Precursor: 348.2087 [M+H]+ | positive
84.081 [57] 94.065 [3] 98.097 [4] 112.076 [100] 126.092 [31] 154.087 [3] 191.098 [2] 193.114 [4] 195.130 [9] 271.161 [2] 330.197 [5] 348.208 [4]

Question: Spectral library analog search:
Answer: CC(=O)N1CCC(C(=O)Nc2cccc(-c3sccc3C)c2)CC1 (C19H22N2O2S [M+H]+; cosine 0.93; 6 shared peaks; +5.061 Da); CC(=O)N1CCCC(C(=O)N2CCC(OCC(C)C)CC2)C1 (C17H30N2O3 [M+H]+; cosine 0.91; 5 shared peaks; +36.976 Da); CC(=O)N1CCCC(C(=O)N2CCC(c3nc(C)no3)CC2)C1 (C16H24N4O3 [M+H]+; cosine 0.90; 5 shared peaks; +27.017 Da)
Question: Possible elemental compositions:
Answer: C14H29F4N3S (-1.2 ppm), C19H26FN3O2 (+1.5 ppm), C12H23F2N9O (+5.9 ppm); 28 CHNOPSFCl formulas within 10 ppm
Question: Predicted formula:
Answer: C19H26FN3O2
Question: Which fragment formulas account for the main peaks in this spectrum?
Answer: 330.197 C19H25FN3O+, 195.130 C11H16FN2+, 126.092 C7H12NO+, 112.076 C6H10NO+, 84.081 C5H10N+
Question: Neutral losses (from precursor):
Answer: H2O (water) to 330.197
Question: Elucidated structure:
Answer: CC(=O)N1CCC(C(=O)Nc2cc(F)ccc2N2CCCCC2)CC1
Question: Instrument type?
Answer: Bruker timsTOF Pro 2
Question: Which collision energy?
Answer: 40 eV
Question: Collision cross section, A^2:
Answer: 177.5
